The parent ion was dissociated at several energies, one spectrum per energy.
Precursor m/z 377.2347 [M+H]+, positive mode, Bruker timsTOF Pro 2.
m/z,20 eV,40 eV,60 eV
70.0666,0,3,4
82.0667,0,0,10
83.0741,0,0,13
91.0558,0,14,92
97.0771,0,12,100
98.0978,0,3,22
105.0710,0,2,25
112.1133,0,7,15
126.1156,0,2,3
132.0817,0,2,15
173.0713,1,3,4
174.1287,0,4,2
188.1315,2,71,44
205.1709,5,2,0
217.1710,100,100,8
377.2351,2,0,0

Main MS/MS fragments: 217.1710 C14H21N2+; 188.1315 C12H16N2+; 132.0817 C9H10N+; 112.1133 C7H14N+; 105.0710 C8H9+; 98.0978 C6H12N+; 91.0558 C7H7+; 83.0741 C5H9N+
What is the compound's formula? C23H28N4O
Structure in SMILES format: CCC1CN(CCc2nc3ccccc3c(=O)[nH]2)CCN1Cc1ccccc1
Best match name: 2-[2-(4-benzyl-3-ethylpiperazin-1-yl)ethyl]-3,4-dihydroquinazolin-4-one
